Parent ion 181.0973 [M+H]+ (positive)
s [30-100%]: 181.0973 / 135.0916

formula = C9H12N2O2
fragments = 135.0916 C8H11N2+
smiles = O=C(O)Cc1n[nH]c2c1CCCC2
instrument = Orbitrap ID-X
collision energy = NCE 20%
